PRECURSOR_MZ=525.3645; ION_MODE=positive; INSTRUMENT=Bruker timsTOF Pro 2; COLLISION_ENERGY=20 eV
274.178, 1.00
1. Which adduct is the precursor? [2M+Na]+
2. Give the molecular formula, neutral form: C15H25NO2
3. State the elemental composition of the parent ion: C30H50N2NaO4+
4. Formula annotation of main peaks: 274.178 C15H25NNaO2+
